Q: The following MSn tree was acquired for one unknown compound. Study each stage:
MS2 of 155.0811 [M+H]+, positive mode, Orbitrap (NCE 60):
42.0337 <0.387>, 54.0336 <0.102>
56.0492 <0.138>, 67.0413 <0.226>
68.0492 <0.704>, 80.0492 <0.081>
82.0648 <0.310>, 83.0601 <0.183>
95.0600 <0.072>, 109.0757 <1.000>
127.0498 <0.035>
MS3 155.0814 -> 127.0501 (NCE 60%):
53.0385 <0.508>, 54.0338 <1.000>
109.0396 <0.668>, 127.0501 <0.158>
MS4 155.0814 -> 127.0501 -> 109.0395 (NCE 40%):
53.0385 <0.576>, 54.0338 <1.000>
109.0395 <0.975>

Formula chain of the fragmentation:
C7H11N2O2+ -(C2H4)-> C5H7N2O2+ -(H2O)-> C5H5N2O+
- what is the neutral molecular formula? C7H10N2O2
- Proposed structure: CC(C(=O)O)c1cnn(C)c1
